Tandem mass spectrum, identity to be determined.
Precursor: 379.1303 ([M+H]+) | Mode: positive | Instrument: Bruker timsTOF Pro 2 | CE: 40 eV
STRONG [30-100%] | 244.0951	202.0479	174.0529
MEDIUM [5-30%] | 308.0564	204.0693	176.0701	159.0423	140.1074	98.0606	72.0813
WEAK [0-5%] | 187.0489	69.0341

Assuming [M+H]+, subtracting the adduct gives 379.1303 - 1.0073 = 378.1230 Da for the neutral.
Candidates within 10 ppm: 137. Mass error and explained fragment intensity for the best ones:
C14H16ClFN10 -0.5 ppm, 100%
C14H15F5N6O +0.7 ppm, 100%
C16H21F3N2O3S +1.4 ppm, 100%
The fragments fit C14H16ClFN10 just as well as C16H21F3N2O3S, but the true formula is C16H21F3N2O3S (+1.4 ppm, RDBE 6).
Taking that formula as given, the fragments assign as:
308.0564 C12H13F3NO3S+, loss of pyrrolidine (C4H9N)
244.0951 C12H13F3NO+, loss of C4H9NO2S
204.0693 C8H14NO3S+, loss of C8H8F3N
202.0479 C9H7F3NO+, loss of C7H15NO2S
174.0529 C8H7F3N+, loss of C8H15NO3S
159.0423 C8H6F3+, loss of C8H16N2O3S
72.0813 C4H10N+, loss of C12H12F3NO3S
Which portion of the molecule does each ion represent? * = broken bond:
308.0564 *S(=O)(=O)CCCC(=O)Nc1cc(C)cc(C(F)(F)F)c1
244.0951 *CCCC(=O)Nc1cc(C)cc(C(F)(F)F)c1
204.0693 *C(=O)CCCS(=O)(=O)N1CCCC1
202.0479 *C(=O)Nc1cc(C)cc(C(F)(F)F)c1
Everything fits Cc1cc(NC(=O)CCCS(=O)(=O)N2CCCC2)cc(C(F)(F)F)c1, a C16H21F3N2O3S molecule.
